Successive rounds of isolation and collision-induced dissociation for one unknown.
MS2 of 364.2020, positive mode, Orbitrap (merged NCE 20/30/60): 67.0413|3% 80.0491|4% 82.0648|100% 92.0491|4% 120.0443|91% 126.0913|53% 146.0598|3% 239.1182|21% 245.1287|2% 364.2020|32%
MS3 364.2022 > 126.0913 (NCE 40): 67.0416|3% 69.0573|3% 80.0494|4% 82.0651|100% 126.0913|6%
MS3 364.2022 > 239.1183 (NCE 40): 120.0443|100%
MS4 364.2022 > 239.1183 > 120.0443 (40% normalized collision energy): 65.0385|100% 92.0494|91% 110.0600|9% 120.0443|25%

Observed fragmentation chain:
C22H26N3O2+ -(C15H14N2O)-> C7H12NO+
C22H26N3O2+ -(C7H11NO)-> C15H15N2O+ -(C8H9N)-> C7H6NO+
Ion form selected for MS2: [M+H]+. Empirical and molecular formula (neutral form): C22H25N3O2. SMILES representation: C(CC(=O)Nc1ccc(C(=O)N2CCc3ccccc32)cc1)C1CCNC1.
